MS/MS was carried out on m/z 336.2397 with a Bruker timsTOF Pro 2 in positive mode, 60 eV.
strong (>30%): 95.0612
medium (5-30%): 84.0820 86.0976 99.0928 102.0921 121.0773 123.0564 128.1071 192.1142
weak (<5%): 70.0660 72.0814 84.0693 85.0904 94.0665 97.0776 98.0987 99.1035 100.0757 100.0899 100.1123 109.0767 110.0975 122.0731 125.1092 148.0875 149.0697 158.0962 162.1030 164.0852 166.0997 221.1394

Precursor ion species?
[M+H]+
What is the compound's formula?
C17H29N5O2
Name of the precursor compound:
1-{4-[(4-ethylmorpholin-2-yl)methyl]piperazin-1-yl}-2-(5-methyl-1H-pyrazol-3-yl)ethan-1-one
Give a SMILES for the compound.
CCN1CCOC(CN2CCN(C(=O)Cc3cc(C)[nH]n3)CC2)C1
